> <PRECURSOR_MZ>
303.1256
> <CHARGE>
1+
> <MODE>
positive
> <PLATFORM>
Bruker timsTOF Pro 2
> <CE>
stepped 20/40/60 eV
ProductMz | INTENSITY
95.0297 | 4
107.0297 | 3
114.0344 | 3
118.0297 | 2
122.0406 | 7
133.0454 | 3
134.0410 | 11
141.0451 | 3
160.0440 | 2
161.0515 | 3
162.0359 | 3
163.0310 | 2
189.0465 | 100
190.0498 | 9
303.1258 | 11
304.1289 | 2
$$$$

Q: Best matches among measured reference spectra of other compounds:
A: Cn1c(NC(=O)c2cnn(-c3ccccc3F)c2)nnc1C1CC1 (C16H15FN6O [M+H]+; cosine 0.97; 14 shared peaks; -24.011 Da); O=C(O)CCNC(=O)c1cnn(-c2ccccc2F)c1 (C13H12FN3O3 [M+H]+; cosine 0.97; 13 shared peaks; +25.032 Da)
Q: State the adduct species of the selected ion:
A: [M+H]+
Q: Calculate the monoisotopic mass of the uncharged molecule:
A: 302.1179
Q: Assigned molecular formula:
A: C15H15FN4O2
Q: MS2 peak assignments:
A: 189.0465 C10H6FN2O+, 161.0515 C9H6FN2+, 95.0297 C6H4F+
Q: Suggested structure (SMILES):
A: CC1(C(N)=O)CN(C(=O)c2cnn(-c3ccccc3F)c2)C1
